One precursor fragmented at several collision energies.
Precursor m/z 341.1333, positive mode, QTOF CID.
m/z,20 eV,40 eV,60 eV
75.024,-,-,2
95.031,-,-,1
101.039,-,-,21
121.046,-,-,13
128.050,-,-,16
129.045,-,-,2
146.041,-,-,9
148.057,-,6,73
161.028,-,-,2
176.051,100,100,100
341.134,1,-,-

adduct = [M+H]+
formula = C16H21FN2O3S
smiles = CCS(=O)(=O)CC(C)N(C)C(=O)c1cn(C)c2ccc(F)cc12
